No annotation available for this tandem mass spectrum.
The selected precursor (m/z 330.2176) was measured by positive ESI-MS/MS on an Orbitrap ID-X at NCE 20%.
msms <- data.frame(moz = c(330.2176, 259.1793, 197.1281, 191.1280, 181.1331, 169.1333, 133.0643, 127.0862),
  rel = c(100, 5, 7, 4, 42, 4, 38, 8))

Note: [M+H]+ assumed; M = 330.2176 - 1.0073 = 329.2103 Da.
5 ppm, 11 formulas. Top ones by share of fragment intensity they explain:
C19H27N3O2 0.0 ppm, 96%
C9H25F2N9O2 +1.2 ppm, 54%
C16H28FN3O3 -3.5 ppm, 56%
C12H24FN9O +4.7 ppm, 94%
Fragment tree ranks C19H27N3O2 first (0.0 ppm, RDBE 8).
The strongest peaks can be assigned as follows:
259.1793 C16H23N2O+, loss of C3H5NO
197.1281 C10H17N2O2+, loss of C9H11N
181.1331 C10H17N2O+, loss of C9H11NO
169.1333 C9H17N2O+, loss of C10H11NO
133.0643 C9H9O+, loss of C10H19N3O
127.0862 C6H11N2O+, loss of C13H17NO
Confirmed: CCc1ccccc1C(=O)NC1CCN(C2CCN(C)C2=O)CC1 (C19H27N3O2).
